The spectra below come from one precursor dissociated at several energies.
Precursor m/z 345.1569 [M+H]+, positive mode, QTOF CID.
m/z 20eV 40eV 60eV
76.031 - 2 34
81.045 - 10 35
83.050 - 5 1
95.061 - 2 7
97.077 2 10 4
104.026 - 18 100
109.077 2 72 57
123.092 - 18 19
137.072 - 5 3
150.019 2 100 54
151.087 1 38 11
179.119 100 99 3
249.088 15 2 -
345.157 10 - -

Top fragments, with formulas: 249.088 C12H13N2O4+, 179.119 C10H15N2O+, 151.087 C8H11N2O+, 150.019 C7H4NO3+, 123.092 C7H11N2+, 109.077 C6H9N2+, 97.077 C5H9N2+, 81.045 C4H5N2+. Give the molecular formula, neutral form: C17H20N4O4. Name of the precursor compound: N-[(2R,3S)-2-(1-ethyl-1H-pyrazol-4-yl)oxan-3-yl]-3-nitrobenzamide. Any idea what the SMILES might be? CCn1cc(C2OCCCC2NC(=O)c2cccc([N+](=O)[O-])c2)cn1.
